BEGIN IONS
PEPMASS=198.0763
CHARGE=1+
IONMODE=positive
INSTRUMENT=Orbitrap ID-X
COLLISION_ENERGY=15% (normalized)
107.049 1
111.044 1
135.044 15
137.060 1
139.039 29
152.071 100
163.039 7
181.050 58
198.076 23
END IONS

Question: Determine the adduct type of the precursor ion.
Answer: [M+H]+
Question: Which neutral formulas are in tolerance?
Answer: C9H11NO4 (+1.1 ppm), C7H13F2NOS (+2.2 ppm), C6H12FNO5 (-4.7 ppm)
Question: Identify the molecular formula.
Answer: C9H11NO4
Question: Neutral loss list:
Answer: H3N (ammonia) to 181.050, CH2O2 (formic acid (or H2O + CO)) to 152.071
Question: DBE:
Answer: 5
Question: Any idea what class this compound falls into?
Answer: Organic acids and derivatives > Carboxylic acids and derivatives
Question: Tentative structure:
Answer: NC(Cc1ccc(O)c(O)c1)C(=O)O
Question: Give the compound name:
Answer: Dl-dopa
Question: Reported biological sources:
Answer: Mucuna pruriens, Vicia faba, among others
